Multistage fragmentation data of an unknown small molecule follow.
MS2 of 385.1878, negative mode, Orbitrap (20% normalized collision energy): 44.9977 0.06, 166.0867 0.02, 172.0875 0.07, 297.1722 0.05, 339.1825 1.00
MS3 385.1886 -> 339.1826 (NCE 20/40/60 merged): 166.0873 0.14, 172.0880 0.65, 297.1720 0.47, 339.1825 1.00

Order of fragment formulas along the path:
C20H25N4O4- -(CH2O2)-> C19H23N4O2-
adduct	[M+HCOO]-
formula	C19H24N4O2
smiles	CC(=O)NC1(C(=O)Nc2cc(C)n(-c3ccccc3)n2)CCCCC1
